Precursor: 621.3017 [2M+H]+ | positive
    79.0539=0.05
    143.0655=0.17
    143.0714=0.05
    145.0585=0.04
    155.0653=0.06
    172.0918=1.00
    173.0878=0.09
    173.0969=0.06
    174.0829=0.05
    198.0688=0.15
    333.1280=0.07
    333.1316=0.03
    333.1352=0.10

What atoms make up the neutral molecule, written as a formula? C14H22N4O2S. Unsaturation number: 6. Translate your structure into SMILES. CC(C)(C)c1nnc(CNC(=O)NC2CC3CCC2O3)s1. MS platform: Bruker timsTOF Pro 2. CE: 60 eV.
